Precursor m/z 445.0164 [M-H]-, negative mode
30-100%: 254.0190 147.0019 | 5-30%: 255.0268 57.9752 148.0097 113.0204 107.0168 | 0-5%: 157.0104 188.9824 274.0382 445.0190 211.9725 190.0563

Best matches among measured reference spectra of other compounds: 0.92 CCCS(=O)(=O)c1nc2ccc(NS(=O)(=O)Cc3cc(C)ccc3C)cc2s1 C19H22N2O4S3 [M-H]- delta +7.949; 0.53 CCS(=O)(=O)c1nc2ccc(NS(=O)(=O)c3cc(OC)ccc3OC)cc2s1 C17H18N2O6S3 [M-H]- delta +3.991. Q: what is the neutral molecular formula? C17H16F2N2O4S3. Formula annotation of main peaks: 255.0268 C10H11N2O2S2-, 254.0190 C10H10N2O2S2-, 147.0019 C7H3N2S-, 113.0204 C6H3F2-, 107.0168 C3H7O2S-. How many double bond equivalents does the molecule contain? 10. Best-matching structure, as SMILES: Fc1cc(F)cc(CS(=O)(=O)Nc2ccc3nc(S(=O)(=O)CCC)sc3c2)c1. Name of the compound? 1-(3,5-DIFLUOROPHENYL)-N-[2-(PROPANE-1-SULFONYL)-1,3-BENZOTHIAZOL-6-YL]METHANESULFONAMIDE. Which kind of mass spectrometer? Orbitrap ID-X. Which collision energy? NCE 45%.
